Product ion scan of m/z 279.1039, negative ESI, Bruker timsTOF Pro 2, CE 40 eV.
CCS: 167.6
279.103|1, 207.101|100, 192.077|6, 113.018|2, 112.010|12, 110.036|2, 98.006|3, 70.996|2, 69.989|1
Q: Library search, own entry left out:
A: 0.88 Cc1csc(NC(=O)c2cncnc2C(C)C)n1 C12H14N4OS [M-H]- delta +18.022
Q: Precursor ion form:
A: [M-H]-
Q: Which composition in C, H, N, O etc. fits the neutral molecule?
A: C11H16N6OS
Q: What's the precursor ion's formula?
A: C11H15N6OS-
Q: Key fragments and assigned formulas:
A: 112.010 C4H4N2S-
Q: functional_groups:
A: urea; thiazole
Q: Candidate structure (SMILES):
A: Cc1csc(NC(=O)N(C)Cc2nnc(C)n2C)n1
